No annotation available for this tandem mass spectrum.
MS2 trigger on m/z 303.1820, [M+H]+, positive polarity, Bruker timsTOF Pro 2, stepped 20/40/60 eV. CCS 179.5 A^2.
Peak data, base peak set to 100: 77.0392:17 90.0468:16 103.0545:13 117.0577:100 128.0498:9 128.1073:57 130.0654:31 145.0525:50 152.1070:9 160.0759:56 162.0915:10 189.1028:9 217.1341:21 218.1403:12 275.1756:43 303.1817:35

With [M+H]+ as the ion type, we get M = 303.1820 - 1.0073 = 302.1747.
How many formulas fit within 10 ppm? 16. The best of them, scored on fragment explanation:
C16H22N4O2 +1.5 ppm, 97%
C13H23FN4O3 -2.3 ppm, 55%
C9H19FN10O +6.6 ppm, 91%
Most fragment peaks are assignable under C16H22N4O2, so it is kept (+1.5 ppm, RDBE 8).
Fragment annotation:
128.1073 C7H14NO+, loss of C9H9N3O
90.0468 C7H6+, loss of C9H17N4O2
77.0392 C6H5+, loss of C10H18N4O2; phenyl
Explained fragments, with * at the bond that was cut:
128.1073 *CN1CC(C)OC(C)C1
77.0392 *c1cccc(*)c1
Output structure COc1cccc(-n2cc(CN3CC(C)OC(C)C3)nn2)c1, formula C16H22N4O2.
